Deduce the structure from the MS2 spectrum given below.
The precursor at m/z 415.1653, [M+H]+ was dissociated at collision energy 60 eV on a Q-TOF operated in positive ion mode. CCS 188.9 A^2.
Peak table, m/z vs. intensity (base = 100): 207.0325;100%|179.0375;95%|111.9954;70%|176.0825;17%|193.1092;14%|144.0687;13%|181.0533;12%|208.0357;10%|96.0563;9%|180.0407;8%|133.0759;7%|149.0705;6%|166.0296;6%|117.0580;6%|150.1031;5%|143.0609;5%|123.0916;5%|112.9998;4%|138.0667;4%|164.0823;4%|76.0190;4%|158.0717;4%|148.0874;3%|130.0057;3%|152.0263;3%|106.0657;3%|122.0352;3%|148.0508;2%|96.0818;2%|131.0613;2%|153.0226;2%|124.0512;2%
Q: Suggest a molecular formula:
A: C20H23ClN6O2
Q: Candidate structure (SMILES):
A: CCc1nc2ccc(Cl)cn2c1C(=O)N1CCCC(c2n[nH]cc2NC(C)=O)C1
Q: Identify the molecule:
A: N-[3-(1-{6-chloro-2-ethylimidazo[1,2-a]pyridine-3-carbonyl}piperidin-3-yl)-1H-pyrazol-4-yl]acetamide
